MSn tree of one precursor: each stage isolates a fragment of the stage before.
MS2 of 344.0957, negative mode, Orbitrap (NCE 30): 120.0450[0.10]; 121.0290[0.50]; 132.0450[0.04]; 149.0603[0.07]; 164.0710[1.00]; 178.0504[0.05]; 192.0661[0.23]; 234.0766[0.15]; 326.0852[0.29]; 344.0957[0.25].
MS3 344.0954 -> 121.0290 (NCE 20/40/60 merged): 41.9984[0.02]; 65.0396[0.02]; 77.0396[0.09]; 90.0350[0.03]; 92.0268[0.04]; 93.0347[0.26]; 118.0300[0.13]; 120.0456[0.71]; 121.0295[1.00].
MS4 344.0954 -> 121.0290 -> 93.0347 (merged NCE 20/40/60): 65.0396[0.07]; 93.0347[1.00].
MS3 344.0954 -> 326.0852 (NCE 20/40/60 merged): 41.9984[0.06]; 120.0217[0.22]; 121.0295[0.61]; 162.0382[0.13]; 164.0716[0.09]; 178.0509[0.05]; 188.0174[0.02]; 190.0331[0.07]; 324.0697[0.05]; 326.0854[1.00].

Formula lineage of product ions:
C18H18NO4S- -(C11H13NO2S)-> C7H5O2- -(CO)-> C6H5O-
C18H18NO4S- -(H2O)-> C18H16NO3S-
{"adduct": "[M-H]-", "formula": "C18H19NO4S", "smiles": "COC(=O)c1ccc(C(=O)NCC2(O)CCCc3sccc32)cc1"}
